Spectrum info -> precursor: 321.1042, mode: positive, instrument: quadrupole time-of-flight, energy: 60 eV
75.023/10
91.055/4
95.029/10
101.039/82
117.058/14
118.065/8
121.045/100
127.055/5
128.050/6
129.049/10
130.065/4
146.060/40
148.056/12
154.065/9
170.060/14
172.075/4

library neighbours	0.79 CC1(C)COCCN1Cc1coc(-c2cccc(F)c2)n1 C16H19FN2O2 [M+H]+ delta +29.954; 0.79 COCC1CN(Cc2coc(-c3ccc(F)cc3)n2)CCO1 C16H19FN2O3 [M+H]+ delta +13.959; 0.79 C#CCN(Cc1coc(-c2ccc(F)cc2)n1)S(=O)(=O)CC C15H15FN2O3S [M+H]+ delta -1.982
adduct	[M+H]+
neutral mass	320.0961
candidate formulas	C19H13FN2O2 (+2.6 ppm), C11H17FN4O4S (+4.6 ppm), C14H14ClFN6 (+5.2 ppm), C9H21ClN2O8 (-5.4 ppm); 71 CHNOPSFCl formulas within 10 ppm
formula	C19H13FN2O2
smiles	Fc1cccc(-c2nc(COc3ccc4ncccc4c3)co2)c1
